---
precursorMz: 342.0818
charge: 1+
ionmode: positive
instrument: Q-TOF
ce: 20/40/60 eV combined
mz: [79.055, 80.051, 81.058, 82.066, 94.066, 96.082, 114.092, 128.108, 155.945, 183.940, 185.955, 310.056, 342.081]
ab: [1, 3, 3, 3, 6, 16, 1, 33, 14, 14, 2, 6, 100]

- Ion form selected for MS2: [M+H]+
- Which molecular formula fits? C14H20BrN3O2
- Compound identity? 5-bromo-N-{[(2S,4S)-4-methoxy-1-methylpyrrolidin-2-yl]methyl}-N-methylpyridine-3-carboxamide
- Resolved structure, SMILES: COC1CC(CN(C)C(=O)c2cncc(Br)c2)N(C)C1
